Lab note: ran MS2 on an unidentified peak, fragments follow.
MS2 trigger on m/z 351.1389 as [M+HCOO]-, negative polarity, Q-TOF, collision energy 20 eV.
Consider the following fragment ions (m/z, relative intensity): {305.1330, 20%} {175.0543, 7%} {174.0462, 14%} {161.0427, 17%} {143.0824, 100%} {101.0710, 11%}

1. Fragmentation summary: 305.1330 C16H21N2O2S-, 174.0462 C6H10N2O2S-, 161.0427 C10H9S-, 143.0824 C6H11N2O2-, 101.0710 C4H9N2O-
2. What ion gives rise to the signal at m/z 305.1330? C16H21N2O2S-
3. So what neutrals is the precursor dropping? CH2O2 (formic acid from the adduct) to 305.1330
4. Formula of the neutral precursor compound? C16H22N2O2S
5. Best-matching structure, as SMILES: CC(=O)NCCNC(=O)CSC1CCCc2ccccc21
